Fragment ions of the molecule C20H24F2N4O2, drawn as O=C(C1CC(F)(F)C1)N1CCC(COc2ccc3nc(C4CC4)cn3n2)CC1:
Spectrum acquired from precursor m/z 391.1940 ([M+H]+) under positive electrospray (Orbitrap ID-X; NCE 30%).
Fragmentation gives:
<pre>
[391.1939, 25%] C20H25F2N4O2+,
[294.1050, 33%],
[216.1195, 33%] C11H16F2NO+,
[176.0818, 100%] C9H10N3O+,
[98.0962, 68%] C6H12N+
</pre>
